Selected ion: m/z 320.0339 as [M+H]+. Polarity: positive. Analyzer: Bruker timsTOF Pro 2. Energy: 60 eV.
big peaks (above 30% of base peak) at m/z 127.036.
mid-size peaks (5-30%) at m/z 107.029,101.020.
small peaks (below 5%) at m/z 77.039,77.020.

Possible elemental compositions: C13H6F5NO3 (-0.5 ppm), C9H12ClF2NO7 (-1.3 ppm), C11H11F2N3O2S2 (+1.7 ppm); 76 CHNOPSFCl formulas within 10 ppm. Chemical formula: C11H11F2N3O2S2. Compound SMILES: CN(Cc1ccc(F)c(F)c1)c1ncc(S(N)(=O)=O)s1.
